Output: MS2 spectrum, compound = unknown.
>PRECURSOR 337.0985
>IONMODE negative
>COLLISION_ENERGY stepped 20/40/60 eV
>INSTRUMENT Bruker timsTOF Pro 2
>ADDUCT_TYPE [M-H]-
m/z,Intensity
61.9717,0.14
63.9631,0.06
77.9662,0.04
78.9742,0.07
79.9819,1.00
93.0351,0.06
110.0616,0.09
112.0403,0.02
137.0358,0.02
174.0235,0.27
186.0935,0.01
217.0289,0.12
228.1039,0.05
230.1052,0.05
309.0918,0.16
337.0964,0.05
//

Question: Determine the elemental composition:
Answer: C14H18N4O4S
Question: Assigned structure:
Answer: C#CCCC1(CCNC(=O)c2c(C)oc(C)c2S(N)(=O)=O)N=N1
Question: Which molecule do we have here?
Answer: N-{2-[3-(but-3-yn-1-yl)-3H-diazirin-3-yl]ethyl}-2,5-dimethyl-4-sulfamoylfuran-3-carboxamide
